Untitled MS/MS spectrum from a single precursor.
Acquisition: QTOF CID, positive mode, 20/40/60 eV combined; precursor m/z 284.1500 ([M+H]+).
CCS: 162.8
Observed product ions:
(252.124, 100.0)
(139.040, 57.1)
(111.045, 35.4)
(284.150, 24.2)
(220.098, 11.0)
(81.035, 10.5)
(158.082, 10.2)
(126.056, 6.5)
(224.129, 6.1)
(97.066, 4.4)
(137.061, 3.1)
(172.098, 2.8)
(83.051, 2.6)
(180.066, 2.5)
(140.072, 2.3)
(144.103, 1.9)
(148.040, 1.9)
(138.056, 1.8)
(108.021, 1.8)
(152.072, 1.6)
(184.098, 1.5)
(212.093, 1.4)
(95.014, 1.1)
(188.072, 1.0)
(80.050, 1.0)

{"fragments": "252.124 C13H18NO4+, 139.040 C7H7O3+, 111.045 C6H7O2+", "neutral_losses": "CH4O (methanol) to 252.124", "formula": "C14H21NO5", "rdbe": "5", "smiles": "COCc1ccc(C(=O)N2CC(OC)CC2COC)o1", "name": "(2S,4R)-4-methoxy-2-(methoxymethyl)-1-[5-(methoxymethyl)furan-2-carbonyl]pyrrolidine"}
